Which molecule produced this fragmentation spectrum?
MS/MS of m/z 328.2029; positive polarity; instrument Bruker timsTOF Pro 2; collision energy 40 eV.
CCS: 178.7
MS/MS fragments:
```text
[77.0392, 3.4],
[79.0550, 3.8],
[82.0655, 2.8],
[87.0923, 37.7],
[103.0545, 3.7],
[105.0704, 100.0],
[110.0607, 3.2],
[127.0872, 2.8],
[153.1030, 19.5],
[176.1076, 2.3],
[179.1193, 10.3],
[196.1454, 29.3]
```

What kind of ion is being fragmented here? [M+H]+. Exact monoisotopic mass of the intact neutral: 327.1947. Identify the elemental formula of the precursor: C19H26N3O2+. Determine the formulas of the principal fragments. 196.1454 C10H18N3O+; 179.1193 C10H15N2O+; 153.1030 C8H13N2O+; 105.0704 C8H9+; 87.0923 C4H11N2+. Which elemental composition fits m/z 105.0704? C8H9+. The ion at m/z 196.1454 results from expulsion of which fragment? C9H8O. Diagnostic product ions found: 77.0392 = phenyl. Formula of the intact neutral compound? C19H25N3O2. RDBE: 9. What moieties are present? amide; nitrile; benzene ring; piperazine. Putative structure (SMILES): Cc1ccc(CC(=O)N2CCN(C(=O)CC(C)(C)C#N)CC2)cc1.
